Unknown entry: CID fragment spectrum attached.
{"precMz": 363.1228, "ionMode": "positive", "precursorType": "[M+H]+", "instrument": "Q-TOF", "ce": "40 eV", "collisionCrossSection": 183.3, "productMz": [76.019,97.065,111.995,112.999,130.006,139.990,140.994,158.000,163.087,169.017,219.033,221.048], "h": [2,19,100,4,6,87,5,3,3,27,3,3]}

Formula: C17H19ClN4O3
Smiles: COC1(c2nc(C3CC3)no2)CCN(C(=O)c2ccc(Cl)cn2)CC1
